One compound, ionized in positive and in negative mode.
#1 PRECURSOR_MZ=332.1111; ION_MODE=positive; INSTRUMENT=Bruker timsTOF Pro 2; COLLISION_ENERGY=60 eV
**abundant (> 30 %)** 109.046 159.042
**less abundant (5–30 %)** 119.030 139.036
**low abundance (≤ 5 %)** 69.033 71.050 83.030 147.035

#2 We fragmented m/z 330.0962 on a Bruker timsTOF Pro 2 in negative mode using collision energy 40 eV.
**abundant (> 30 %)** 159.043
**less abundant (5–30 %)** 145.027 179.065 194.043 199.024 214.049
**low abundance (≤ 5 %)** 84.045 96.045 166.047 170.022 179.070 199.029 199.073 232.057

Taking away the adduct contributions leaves 331.1038 from 332.1111 as [M+H]+, 331.1035 from 330.0962 as [M-H]-.
MolecularFormula:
C15H16F3NO4
What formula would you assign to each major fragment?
from the [M-H]- precursor, 232.057 C13H8F2NO-; 214.049 C10H7F3NO-; 194.043 C10H6F2NO-; 159.043 C8H6F3-; 145.027 C7H4F3-
Structure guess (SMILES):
O=C(O)CN(Cc1ccc(C(F)(F)F)cc1)C(=O)C1CCOC1
Title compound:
2-[1-(oxolan-3-yl)-N-{[4-(trifluoromethyl)phenyl]methyl}formamido]acetic acid
